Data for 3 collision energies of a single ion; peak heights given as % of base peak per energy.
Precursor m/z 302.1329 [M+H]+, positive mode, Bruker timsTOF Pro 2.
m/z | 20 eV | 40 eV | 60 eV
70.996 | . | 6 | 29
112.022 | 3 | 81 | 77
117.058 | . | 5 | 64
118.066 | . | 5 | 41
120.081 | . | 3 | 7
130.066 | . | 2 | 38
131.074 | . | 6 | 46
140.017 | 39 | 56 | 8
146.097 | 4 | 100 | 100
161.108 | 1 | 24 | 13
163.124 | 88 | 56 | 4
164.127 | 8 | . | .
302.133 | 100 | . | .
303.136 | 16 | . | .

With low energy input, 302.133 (C16H20N3OS+) is the prominent product ion; with high energy input, 146.097 (C10H12N+) is.
Dominant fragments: 163.124 C10H15N2+; 161.108 C10H13N2+; 146.097 C10H12N+; 140.017 C6H6NOS+; 131.074 C9H9N+; 130.066 C9H8N+; 118.066 C8H8N+; 117.058 C8H7N+. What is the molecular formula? C16H19N3OS. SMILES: Cc1nc(CC(=O)N2CCC(c3ccccn3)CC2)cs1.
